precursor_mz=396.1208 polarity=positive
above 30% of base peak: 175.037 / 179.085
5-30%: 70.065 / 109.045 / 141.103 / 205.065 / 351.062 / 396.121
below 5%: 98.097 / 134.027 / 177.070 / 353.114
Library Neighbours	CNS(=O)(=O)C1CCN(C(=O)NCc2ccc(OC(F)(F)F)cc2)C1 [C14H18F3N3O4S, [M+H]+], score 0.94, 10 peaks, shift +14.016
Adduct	[M+H]+
Formula	C15H20F3N3O4S
Neutral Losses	C2H7N (dimethylamine or ethylamine) to 351.062
Name	3-(ethylsulfamoyl)-N-{[4-(trifluoromethoxy)phenyl]methyl}pyrrolidine-1-carboxamide
Smiles	CCNS(=O)(=O)C1CCN(C(=O)NCc2ccc(OC(F)(F)F)cc2)C1
Instrument	Bruker timsTOF Pro 2
Collision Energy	stepped 20/40/60 eV
Ccs	187.6
